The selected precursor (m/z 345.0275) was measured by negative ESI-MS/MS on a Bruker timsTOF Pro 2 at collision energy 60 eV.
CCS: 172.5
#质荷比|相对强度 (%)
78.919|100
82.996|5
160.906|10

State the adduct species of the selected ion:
[M-H]-
Neutral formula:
C13H19BrN2O2S
To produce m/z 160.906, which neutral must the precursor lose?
C9H16N2O2
Marker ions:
78.919 = bromide
Predicted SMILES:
O=C(NCc1sccc1Br)N1CCCCC1CCO
